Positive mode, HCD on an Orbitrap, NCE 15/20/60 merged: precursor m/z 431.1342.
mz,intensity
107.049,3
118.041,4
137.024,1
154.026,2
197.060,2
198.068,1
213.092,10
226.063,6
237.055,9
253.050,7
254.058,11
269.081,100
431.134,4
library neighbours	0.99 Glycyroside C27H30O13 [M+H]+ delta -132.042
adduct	[M+H]+
neutral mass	430.1264
formula	C22H22O9
fragments	269.081 C16H13O4+, 254.058 C15H10O4+, 237.055 C15H9O3+
np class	Shikimates and Phenylpropanoids / Isoflavonoids
groups	alcohol, methoxy, glycoside, benzene ring
smiles	COc1ccc(-c2coc3cc(OC4OC(CO)C(O)C(O)C4O)ccc3c2=O)cc1
name	Ononin
